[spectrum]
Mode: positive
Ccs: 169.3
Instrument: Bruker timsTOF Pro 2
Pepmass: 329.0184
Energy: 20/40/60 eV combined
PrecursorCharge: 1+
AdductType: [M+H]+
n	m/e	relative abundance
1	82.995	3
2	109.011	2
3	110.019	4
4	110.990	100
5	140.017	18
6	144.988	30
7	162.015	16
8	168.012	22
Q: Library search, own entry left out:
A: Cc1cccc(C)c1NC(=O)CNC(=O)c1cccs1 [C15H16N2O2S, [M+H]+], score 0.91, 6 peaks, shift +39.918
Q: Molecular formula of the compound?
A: C13H13ClN2O2S2
Q: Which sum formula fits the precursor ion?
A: C13H14ClN2O2S2+
Q: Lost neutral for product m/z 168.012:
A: C6H8ClNS
Q: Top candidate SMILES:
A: C(=O)(NCC(=O)NCCc1ccc(Cl)s1)c1cccs1
